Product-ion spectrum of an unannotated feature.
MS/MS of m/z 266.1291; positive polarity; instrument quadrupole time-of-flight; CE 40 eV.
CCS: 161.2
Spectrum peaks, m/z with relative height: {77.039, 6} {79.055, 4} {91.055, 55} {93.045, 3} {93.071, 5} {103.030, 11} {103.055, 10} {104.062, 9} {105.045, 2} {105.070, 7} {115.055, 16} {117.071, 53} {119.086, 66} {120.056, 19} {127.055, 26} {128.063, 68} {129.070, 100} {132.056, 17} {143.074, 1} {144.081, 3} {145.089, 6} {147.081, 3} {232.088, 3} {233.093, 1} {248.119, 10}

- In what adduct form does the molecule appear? [M+H]+
- Neutral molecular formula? C16H15N3O
- Which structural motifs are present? alcohol, aniline nitrogen, nitrile, benzene ring, pyridine
- Suggested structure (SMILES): N#Cc1cccc(N2CCc3ccccc3C2CO)n1
